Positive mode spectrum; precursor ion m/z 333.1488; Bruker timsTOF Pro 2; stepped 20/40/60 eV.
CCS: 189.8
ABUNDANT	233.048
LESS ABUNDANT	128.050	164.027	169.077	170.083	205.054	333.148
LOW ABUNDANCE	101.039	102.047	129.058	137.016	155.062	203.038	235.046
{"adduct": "[M+H]+", "neutral_mass": "332.1404", "precursor_ion": "C17H22ClN4O+", "fragments": "233.048 C12H10ClN2O+; 205.054 C11H10ClN2+; 203.038 C11H8ClN2+; 170.083 C11H10N2+; 169.077 C11H9N2+; 129.058 C9H7N+; 128.050 C9H6N+", "formula": "C17H21ClN4O", "rdbe": "9", "groups": "amide; primary amine; benzene ring; pyrrolidine; pyrazole; aryl chloride", "smiles": "Cc1nn(-c2ccc(C(=O)N3CCC(CN)C3)cc2)c(C)c1Cl"}
